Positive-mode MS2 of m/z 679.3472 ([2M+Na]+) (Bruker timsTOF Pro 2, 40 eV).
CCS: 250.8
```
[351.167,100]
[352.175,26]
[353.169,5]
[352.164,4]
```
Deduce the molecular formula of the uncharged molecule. C19H24N2O3.
